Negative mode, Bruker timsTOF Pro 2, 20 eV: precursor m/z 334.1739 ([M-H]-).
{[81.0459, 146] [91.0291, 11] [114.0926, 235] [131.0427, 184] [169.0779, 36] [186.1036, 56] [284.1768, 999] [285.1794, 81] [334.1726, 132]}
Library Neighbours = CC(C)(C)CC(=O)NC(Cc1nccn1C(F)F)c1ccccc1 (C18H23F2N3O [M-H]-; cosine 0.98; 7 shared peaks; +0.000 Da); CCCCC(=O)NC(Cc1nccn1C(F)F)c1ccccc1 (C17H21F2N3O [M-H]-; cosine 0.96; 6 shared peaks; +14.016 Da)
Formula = C18H23F2N3O
Fragments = 284.1768 C17H22N3O-; 131.0427 C5H5F2N2-; 114.0926 C6H12NO-
Smiles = CC(C)CCC(=O)NC(Cc1nccn1C(F)F)c1ccccc1
Name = N-{2-[1-(difluoromethyl)-1H-imidazol-2-yl]-1-phenylethyl}-4-methylpentanamide
